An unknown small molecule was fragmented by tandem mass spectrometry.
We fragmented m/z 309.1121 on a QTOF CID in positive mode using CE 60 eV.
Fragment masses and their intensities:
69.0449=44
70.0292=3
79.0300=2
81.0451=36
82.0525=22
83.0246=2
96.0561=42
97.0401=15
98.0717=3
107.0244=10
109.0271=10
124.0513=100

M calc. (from [M+H]+): 309.1121 - 1.0073 = 308.1048 Da
Formula: C14H17ClN4O2, +2.7 ppm, RDBE 8 (one of 53 candidates at 10 ppm).
Here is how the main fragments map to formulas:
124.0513 C5H6N3O+, loss of C9H12ClNO
107.0244 C5H3N2O+, loss of C9H15ClN2O
97.0401 C4H5N2O+, loss of C10H13ClN2O
96.0561 C4H6N3+, loss of C10H12ClNO2
82.0525 C4H6N2+, loss of C10H12ClN2O2
81.0451 C4H5N2+, loss of C10H13ClN2O2
69.0449 C3H5N2+, loss of C11H13ClN2O2
Suggested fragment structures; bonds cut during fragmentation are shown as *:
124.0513 *C(=O)Nc1cnn(C)c1
97.0401 *NC(=O)NCC(*)C
96.0561 *Nc1cnn(C)c1
82.0525 *c1cnn(C)c1
The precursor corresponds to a C14H17ClN4O2 species with structure CC(CNC(=O)Nc1cnn(C)c1)Oc1cccc(Cl)c1.
